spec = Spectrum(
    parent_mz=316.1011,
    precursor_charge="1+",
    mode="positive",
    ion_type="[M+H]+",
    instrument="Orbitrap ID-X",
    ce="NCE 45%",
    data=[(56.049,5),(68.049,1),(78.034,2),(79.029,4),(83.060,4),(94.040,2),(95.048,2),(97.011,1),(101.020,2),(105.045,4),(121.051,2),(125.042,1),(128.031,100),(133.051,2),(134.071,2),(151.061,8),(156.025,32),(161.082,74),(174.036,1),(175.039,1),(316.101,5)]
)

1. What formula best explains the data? C15H11F2N5O
2. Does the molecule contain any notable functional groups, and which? amide; benzene ring; aryl fluoride
3. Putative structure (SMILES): c1c(NC(=O)c2ccc3nnc(C4CC4)n3n2)ccc(F)c1F
